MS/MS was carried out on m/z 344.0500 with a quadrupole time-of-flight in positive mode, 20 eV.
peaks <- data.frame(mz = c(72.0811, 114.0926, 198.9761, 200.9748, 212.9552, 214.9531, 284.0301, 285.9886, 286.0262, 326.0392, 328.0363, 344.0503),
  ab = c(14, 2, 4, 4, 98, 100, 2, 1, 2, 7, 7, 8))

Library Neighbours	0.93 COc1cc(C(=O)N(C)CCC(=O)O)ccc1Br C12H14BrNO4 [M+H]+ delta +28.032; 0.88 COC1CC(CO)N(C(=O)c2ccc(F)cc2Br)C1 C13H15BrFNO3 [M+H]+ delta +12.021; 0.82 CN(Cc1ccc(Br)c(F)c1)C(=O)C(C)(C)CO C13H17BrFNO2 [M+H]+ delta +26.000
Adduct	[M+H]+
Formula	C14H18BrNO4
Name	3-[1-(4-bromo-3-methoxyphenyl)-N-(propan-2-yl)formamido]propanoic acid
Smiles	COc1cc(C(=O)N(CCC(=O)O)C(C)C)ccc1Br
